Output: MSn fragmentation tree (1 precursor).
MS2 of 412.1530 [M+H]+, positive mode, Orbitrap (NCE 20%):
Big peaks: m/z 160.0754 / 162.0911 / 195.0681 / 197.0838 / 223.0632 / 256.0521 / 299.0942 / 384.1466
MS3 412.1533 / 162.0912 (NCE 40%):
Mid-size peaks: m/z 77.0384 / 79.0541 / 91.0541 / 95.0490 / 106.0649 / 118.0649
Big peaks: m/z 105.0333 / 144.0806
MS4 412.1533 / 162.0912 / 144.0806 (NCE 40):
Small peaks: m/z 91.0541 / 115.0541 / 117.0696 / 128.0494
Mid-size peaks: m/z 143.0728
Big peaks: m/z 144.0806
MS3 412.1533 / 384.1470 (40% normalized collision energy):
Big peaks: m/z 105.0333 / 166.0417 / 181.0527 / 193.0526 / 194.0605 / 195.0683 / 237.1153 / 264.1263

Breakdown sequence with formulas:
C21H23ClN5O2+, minus N2 gives C21H23ClN3O2+
Q: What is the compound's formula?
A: C21H22ClN5O2
Q: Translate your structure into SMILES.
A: CCC(C(=O)N1CCN(c2cccc(Cl)c2)CC1)n1nnc2ccccc2c1=O
